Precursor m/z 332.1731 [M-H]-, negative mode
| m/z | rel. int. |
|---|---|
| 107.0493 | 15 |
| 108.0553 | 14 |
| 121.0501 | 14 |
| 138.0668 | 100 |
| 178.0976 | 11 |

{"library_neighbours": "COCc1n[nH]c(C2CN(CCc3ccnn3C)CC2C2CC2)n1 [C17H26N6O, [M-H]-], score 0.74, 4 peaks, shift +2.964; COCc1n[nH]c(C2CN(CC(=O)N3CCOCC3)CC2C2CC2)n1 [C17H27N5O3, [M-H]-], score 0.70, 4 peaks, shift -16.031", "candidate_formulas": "C8H25ClFN9O2 (0.0 ppm), C16H23N5O3 (+0.9 ppm), C14H25F2N5S (+1.5 ppm), C11H26F3N5OS (-1.9 ppm), C10H25F2N5O5 (-6.0 ppm); 21 CHNOPSFCl formulas within 10 ppm", "formula": "C16H23N5O3", "fragments": "178.0976 C9H12N3O-; 138.0668 C6H8N3O-; 108.0553 C5H6N3-", "rdbe": "8", "groups": "methoxy, tertiary amine, pyrrolidine", "smiles": "C1(C2CC2)CN(Cc2cc(OC)no2)CC1c1nc(COC)n[nH]1", "instrument": "Bruker timsTOF Pro 2", "collision_energy": "60 eV", "ccs": "182.2"}
